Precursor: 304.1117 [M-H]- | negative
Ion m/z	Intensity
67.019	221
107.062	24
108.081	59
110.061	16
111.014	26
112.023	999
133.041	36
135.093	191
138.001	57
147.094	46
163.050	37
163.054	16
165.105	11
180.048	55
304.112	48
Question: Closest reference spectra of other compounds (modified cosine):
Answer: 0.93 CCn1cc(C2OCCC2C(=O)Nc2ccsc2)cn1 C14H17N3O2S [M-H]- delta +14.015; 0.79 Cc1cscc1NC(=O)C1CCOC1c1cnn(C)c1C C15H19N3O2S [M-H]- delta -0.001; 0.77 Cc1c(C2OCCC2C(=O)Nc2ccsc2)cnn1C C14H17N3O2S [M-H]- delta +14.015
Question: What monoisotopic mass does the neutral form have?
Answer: 305.1198
Question: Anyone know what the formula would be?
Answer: C15H19N3O2S
Question: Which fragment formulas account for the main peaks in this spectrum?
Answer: 180.048 C9H10NOS-, 138.001 C6H4NOS-, 135.093 C8H11N2-, 112.023 C5H6NS-, 67.019 C4H3O-
Question: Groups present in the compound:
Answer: amide, thiophene, pyrazole
Question: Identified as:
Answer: (2S,3S)-2-(1-ethyl-1H-pyrazol-4-yl)-N-(4-methylthiophen-3-yl)oxolane-3-carboxamide
Question: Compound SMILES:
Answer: CCn1cc(C2OCCC2C(=O)Nc2cscc2C)cn1
Question: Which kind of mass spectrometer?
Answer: Bruker timsTOF Pro 2
Question: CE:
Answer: 40 eV
Question: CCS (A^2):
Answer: 175.1
